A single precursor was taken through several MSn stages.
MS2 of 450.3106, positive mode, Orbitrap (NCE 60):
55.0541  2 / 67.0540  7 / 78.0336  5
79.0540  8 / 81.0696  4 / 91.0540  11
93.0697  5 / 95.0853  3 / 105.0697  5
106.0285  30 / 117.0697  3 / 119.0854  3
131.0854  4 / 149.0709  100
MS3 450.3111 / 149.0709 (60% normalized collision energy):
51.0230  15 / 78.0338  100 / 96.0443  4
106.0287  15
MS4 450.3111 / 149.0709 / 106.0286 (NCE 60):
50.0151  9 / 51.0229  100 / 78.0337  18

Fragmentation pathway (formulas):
C28H40N3O2+, minus C20H31NO gives C8H9N2O+, minus C2H5N gives C6H4NO+
{"adduct": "[M+H]+", "formula": "C28H39N3O2", "smiles": "CCC=CCC=CCC=CCC=CCC=CCCCC(=O)NCCNC(=O)c1cccnc1", "name": "Nicodicosapent"}
